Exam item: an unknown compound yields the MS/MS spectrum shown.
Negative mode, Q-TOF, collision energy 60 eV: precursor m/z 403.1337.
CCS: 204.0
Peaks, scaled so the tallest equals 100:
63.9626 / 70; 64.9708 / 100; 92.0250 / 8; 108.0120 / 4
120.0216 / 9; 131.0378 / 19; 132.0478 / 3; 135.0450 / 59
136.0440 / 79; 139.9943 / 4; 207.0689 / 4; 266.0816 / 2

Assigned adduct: [M-H]-. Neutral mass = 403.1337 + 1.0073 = 404.1410 Da.
Accurate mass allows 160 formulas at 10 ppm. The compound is C20H24N2O5S (+0.9 ppm, 10 rings plus double bonds).
Fragment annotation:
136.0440 C4H10NO2S-, loss of C16H13NO3
135.0450 C8H7O2-, loss of C12H16N2O3S
131.0378 C8H5NO-, loss of C12H18NO4S
120.0216 C7H4O2-, loss of C13H19N2O3S
92.0250 C6H4O-, loss of C14H19N2O4S
64.9708 HO2S-, loss of C20H22N2O3
63.9626 O2S-, loss of C20H23N2O3
Structural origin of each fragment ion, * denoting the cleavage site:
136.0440 *S(=O)(=O)N(CC)CC
135.0450 *c1ccc(C(=O)OC)cc1
120.0216 *OC(=O)c1ccc(*)cc1
Identified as CCN(CC)S(=O)(=O)c1cccc(C(=O)NCc2ccc(C(=O)OC)cc2)c1 (molecular formula C20H24N2O5S).
